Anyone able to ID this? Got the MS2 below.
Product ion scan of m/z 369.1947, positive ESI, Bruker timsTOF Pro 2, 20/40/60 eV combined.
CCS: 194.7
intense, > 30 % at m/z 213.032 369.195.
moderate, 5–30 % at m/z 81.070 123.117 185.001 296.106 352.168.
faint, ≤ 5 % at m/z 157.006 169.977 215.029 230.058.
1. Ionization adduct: [M+H]+
2. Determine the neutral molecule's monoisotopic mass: 368.1867
3. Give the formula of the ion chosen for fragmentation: C19H30ClN2O3+
4. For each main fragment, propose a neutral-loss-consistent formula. 352.168 C19H27ClNO3+; 296.106 C15H19ClNO3+; 213.032 C10H10ClO3+; 185.001 C8H6ClO3+; 123.117 C9H15+
5. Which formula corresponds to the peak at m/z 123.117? C9H15+
6. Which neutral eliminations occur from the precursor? H3N (ammonia) to 352.168
7. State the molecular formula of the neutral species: C19H29ClN2O3
8. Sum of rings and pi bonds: 6
9. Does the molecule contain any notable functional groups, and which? amide; methoxy; secondary amine; benzene ring; piperidine; aryl chloride
10. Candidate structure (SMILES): CCOc1c(Cl)cc(C(=O)NC2CC(C)(C)NC(C)(C)C2)cc1OC
11. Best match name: 3-chloro-4-ethoxy-5-methoxy-N-(2,2,6,6-tetramethylpiperidin-4-yl)benzamide
